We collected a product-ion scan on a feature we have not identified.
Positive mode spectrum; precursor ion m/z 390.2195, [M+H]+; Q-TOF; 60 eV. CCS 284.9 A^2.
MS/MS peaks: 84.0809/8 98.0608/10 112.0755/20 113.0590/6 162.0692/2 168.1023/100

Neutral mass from [M+H]+: 390.2195 - 1.0073 = 389.2122 Da.
Formula: C21H28FN3O3, +1.9 ppm, RDBE 9 (one of 62 candidates at 10 ppm).
Proposed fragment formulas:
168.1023 C9H14NO2+, loss of C12H15FN2O
112.0755 C6H10NO+, loss of C15H19FN2O2
98.0608 C5H8NO+, loss of C16H21FN2O2
84.0809 C5H10N+, loss of C16H19FN2O3; tetrahydropyridinium (piperidine type)
Give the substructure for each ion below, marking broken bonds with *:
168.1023 *C(=O)C1CCCCN1C(=O)CC
98.0608 *CCN(*)C(=O)CC
The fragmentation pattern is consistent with CCC(=O)N1CCCCC1C(=O)N1CCC(C(=O)Nc2ccc(F)cc2)CC1, formula C21H28FN3O3.
No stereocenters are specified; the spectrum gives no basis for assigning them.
